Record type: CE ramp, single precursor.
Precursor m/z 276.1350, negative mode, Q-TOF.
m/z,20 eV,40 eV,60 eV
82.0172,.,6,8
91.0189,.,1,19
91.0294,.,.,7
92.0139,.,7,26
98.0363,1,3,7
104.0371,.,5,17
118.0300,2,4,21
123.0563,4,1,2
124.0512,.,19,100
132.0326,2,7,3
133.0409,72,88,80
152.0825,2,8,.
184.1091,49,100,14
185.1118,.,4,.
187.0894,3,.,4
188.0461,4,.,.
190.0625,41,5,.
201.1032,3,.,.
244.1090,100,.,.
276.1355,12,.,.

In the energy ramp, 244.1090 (C13H14N3O2-) starts as the base peak and 124.0512 (C5H6N3O-) ends as it.
1. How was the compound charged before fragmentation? [M-H]-
2. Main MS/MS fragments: 244.1090 C13H14N3O2-; 190.0625 C9H8N3O2-; 184.1091 C8H14N3O2-; 133.0409 C7H5N2O-; 124.0512 C5H6N3O-; 91.0189 C6H3O-
3. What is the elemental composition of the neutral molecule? C14H19N3O3
4. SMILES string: CCC(COC)NCc1nc(-c2cccc(O)c2)no1
